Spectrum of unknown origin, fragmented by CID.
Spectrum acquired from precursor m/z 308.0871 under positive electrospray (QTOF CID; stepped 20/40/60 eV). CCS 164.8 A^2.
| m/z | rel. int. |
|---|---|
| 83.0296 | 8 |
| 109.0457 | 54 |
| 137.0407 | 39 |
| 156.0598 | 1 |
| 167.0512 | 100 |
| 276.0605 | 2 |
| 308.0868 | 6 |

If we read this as [M+H]+, the neutral should be 308.0871 - 1.0073 = 307.0798 Da.
A 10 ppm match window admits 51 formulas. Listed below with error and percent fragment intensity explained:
C11H15F2N3O3S -1.3 ppm, 100%
C14H14FN3O2S +2.4 ppm, 100%
C10H14FN3O7 -5.7 ppm, 100%
C11H12F3N3O4 +6.0 ppm, 100%
C16H12F3NO2 -7.1 ppm, 100%
Although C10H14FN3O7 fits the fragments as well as C14H14FN3O2S does, the formula is C14H14FN3O2S (+2.4 ppm, RDBE 9).
Product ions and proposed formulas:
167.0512 C9H8FO2+, loss of C5H7N3S
137.0407 C8H6FO+, loss of C6H9N3OS
109.0457 C7H6F+, loss of C7H9N3O2S; fluorobenzyl
Each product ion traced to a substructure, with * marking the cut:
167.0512 *Cc1ccc(F)cc1C(=O)OC
137.0407 *Cc1ccc(F)cc1C(*)=O
109.0457 *Cc1ccc(F)cc1*
What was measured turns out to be COC(=O)c1cc(F)ccc1CSc1nncn1C1CC1, i.e. C14H14FN3O2S.
